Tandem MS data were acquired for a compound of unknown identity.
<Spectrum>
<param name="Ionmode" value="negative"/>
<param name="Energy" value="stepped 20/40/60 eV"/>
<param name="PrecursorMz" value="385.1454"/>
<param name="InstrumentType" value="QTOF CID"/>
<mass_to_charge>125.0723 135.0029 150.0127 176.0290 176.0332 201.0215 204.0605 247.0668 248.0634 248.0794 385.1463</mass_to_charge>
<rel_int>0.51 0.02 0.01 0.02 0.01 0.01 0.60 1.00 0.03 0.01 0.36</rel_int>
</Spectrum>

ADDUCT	[M-H]-
FORMULA	C18H22N6O2S
SMILES	CC(C)c1noc(CCNC(=O)C2CCCN2c2ncnc3sccc23)n1
